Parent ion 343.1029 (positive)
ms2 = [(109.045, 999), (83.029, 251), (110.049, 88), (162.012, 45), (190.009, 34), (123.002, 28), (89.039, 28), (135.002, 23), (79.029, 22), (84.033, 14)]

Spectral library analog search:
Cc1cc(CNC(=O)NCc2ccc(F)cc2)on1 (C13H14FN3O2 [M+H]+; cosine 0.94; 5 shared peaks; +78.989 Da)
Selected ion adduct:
[M+H]+
Composition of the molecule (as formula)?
C17H15FN4OS
Which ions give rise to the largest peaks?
162.012 C7H4N3S+, 109.045 C7H6F+
Groups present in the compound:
amide; benzene ring; thiazole; aryl fluoride
Canonical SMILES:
n1c(C(=O)N(CC)Cc2cccc(F)c2)csc1-c1cnccn1
Name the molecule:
N-ethyl-N-[(3-fluorophenyl)methyl]-2-(pyrazin-2-yl)-1,3-thiazole-4-carboxamide
MS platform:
Bruker timsTOF Pro 2
Collision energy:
60 eV
Collision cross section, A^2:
179.6
